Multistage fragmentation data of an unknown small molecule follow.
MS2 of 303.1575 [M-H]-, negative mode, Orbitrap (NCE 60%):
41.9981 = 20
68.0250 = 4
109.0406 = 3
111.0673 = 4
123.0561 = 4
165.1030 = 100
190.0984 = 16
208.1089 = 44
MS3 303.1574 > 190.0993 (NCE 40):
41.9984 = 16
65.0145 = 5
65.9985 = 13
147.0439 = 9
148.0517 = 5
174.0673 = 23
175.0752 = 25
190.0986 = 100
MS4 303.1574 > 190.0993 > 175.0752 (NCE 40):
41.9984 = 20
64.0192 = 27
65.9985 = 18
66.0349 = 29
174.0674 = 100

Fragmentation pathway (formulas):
C14H19N6O2- -(C4H7N3O)-> C10H12N3O- -(CH3)-> C9H9N3O-
1. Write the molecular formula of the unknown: C14H20N6O2
2. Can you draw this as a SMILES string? Cc1nc(C(C)(C)C)[nH]c(=O)c1C(=O)NC(C)c1ncn[nH]1
